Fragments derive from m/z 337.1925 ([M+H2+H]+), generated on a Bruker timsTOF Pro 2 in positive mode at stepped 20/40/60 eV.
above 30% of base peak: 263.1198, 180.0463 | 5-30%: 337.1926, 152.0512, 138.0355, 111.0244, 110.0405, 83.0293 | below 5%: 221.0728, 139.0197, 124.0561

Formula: C21H22N2O2
Fragments: 263.1198 C17H15N2O+; 180.0463 C12H6NO+; 152.0512 C11H6N+; 138.0355 C10H4N+; 111.0244 C9H3+
Smiles: CCn1cc(CC(=O)NC2c3ccccc3CC2O)c2ccccc21
